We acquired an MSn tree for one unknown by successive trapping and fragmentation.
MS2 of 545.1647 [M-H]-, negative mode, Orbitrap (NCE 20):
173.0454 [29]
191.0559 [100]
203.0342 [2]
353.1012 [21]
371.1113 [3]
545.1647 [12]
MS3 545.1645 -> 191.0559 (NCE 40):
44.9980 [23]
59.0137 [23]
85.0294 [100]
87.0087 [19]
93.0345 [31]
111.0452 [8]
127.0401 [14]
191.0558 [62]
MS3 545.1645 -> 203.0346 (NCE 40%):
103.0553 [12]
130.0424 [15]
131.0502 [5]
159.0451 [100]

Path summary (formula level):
C27H29O12- -(C20H18O6)-> C7H11O6-
C27H29O12- -(C16H22O8)-> C11H7O4-
1. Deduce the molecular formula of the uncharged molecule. C27H30O12
2. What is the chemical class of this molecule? Phenylpropanoids and polyketides / 2-arylbenzofuran flavonoids
3. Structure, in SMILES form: C1C(OC(=O)C=Cc2cc(OC)c3c(c2)C(CO)C(c2ccc(O)c(OC)c2)O3)C(O)C(O)CC1(O)C(=O)O
